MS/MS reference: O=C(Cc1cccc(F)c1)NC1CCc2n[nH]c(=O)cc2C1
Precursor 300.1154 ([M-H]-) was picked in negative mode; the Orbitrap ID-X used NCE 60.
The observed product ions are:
109.0452 1.00
41.9980 0.33
147.0556 0.23
190.0612 0.10
89.0388 0.03
134.0405 0.03
